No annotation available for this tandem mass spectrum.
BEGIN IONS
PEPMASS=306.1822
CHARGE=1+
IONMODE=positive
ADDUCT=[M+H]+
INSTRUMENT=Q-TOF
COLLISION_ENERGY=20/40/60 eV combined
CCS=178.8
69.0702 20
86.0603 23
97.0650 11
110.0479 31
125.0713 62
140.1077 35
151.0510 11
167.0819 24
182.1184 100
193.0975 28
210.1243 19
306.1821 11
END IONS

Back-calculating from [M+H]+, 306.1822 - 1.0073 yields a neutral mass of 305.1749 Da.
Candidates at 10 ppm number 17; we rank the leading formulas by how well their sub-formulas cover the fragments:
C16H23N3O3 +3.2 ppm, 100%
C9H20FN9O2 +8.3 ppm, 97%
C10H24N7O2P +6.6 ppm, 89%
Fragment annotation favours C16H23N3O3, with a +3.2 ppm error and RDBE of 7.
Explained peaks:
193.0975 C10H13N2O2+, loss of C6H11NO
182.1184 C10H16NO2+, loss of C6H8N2O
167.0819 C8H11N2O2+, loss of C8H13NO
140.1077 C8H14NO+, loss of C8H10N2O2
125.0713 C6H9N2O+, loss of C10H15NO2
110.0479 C5H6N2O+, loss of C11H18NO2
86.0603 C4H8NO+, loss of C12H16N2O2
Likely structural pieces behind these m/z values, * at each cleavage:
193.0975 *C(C)CC(=O)Nc1ccc(OC)nc1
182.1184 *C(=O)CC(C)NC(=O)C1CCCC1
167.0819 *CC(=O)Nc1ccc(OC)nc1
140.1077 *C(C)NC(=O)C1CCCC1
Spectrum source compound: COc1ccc(NC(=O)CC(C)NC(=O)C2CCCC2)cn1, C16H23N3O3.
